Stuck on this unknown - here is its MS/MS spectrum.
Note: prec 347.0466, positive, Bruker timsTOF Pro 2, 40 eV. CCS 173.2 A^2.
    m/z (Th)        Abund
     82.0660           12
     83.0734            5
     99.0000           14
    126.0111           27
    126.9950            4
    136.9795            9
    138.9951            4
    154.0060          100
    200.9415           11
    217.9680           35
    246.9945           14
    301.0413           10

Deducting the [M+H]+ adduct from the precursor gives 347.0466 - 1.0073 = 346.0393 Da.
Mass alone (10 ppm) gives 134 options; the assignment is C13H15ClN2O5S, error +0.9 ppm, RDBE 7.
Main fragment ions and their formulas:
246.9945 C8H8ClN2O3S+, loss of C5H8O2
217.9680 C7H5ClNO3S+, loss of C6H11NO2
154.0060 C7H5ClNO+, loss of C6H11NO4S
126.0111 C6H5ClN+, loss of C7H11NO5S
82.0660 C5H8N+, loss of C8H8ClNO5S
Structural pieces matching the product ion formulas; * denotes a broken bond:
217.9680 *S(=O)(=O)c1cc(Cl)cc(C(N)=O)c1
154.0060 *c1cc(Cl)cc(C(N)=O)c1
82.0660 *C1CCN(*)CC1
All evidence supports C13H15ClN2O5S with the connectivity c1(S(=O)(=O)N2CCC(C(=O)O)CC2)cc(Cl)cc(C(N)=O)c1.
